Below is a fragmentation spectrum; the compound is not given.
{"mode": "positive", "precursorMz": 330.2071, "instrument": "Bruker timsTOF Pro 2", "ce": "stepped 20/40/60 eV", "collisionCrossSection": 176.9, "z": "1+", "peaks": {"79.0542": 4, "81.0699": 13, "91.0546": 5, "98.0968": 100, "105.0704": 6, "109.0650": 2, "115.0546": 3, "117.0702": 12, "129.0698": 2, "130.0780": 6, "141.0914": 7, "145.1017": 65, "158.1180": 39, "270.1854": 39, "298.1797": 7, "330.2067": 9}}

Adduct [M+H]+ -> M = 330.2071 - 1.0073 = 329.1998 Da
18 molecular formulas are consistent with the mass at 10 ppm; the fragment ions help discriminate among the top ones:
C20H27NO3 +2.2 ppm, 98%
C10H25F2N7O3 +3.4 ppm, 81%
C18H24FN5 -5.3 ppm, 82%
C14H28N5O2P +5.4 ppm, 98%
C13H24FN7O2 +6.9 ppm, 98%
Rather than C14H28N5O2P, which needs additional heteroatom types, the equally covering C20H27NO3 is selected (+2.2 ppm, RDBE 8).
Assign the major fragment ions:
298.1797 C19H24NO2+, loss of methanol (CH4O)
270.1854 C18H24NO+, loss of C2H4O2
158.1180 C8H16NO2+, loss of C12H12O
145.1017 C11H13+, loss of C9H15NO3
117.0702 C9H9+, loss of C11H19NO3
98.0968 C6H12N+, loss of C14H16O3
81.0699 C6H9+, loss of C14H19NO3
Structure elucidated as COC(=O)C1(NC(=O)Cc2ccc3c(c2)CCCC3)CCCCC1; its formula is C20H27NO3.
